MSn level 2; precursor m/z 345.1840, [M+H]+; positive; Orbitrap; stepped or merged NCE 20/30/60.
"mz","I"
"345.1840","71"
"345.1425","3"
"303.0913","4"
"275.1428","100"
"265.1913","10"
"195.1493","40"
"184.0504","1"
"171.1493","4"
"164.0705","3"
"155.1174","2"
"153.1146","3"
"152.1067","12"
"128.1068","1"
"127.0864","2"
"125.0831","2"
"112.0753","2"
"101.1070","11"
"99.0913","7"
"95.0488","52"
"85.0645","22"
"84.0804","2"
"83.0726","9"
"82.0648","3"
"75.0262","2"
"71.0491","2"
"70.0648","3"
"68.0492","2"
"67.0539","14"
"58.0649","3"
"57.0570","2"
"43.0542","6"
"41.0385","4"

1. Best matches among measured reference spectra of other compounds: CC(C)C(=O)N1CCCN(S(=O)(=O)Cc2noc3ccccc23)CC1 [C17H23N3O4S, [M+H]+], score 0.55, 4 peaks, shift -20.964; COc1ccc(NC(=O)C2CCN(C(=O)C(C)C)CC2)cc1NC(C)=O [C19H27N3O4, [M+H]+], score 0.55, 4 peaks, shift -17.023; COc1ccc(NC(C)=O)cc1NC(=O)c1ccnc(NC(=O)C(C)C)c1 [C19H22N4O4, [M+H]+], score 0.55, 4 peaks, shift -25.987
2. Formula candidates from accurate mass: C16H28N2O4S (-0.7 ppm), C10H29N6O3PS (+2.3 ppm), C9H28N8O2S2 (-2.7 ppm); 27 CHNOPSFCl formulas within 5 ppm
3. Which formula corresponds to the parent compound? C16H28N2O4S
4. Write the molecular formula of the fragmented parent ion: C16H29N2O4S+
5. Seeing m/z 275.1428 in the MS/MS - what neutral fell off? C4H6O
6. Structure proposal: C1CN(C(=O)C2(S(C)(=O)=O)CCCC2)CCCN1C(=O)C(C)C
